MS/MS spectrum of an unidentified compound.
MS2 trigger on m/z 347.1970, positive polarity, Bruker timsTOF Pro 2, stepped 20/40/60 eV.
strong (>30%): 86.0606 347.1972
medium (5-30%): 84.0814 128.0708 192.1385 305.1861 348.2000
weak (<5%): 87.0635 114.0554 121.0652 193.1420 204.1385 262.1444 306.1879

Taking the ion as [M+H]+, the neutral mass is 347.1970 - 1.0073 = 346.1897 Da.
formula_candidates=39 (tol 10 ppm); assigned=C19H26N2O4; error=+1.3 ppm; rdbe=8
Fragment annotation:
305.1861 C17H25N2O3+, loss of ketene (C2H2O)
192.1385 C12H18NO+, loss of C7H9NO3
128.0708 C6H10NO2+, loss of C13H17NO2
86.0606 C4H8NO+, loss of C15H19NO3
84.0814 C5H10N+, loss of C14H17NO4; tetrahydropyridinium (piperidine type)
Fragment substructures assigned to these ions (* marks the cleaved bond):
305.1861 *N1CCOC(C(=O)N2CCC(c3ccc(OC)cc3)CC2)C1
192.1385 *N1CCC(c2ccc(OC)cc2)CC1
128.0708 *C1CN(C(C)=O)CCO1
84.0814 *C1CCN(*)CC1
Final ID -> COc1ccc(C2CCN(C(=O)C3CN(C(C)=O)CCO3)CC2)cc1 | C19H26N2O4
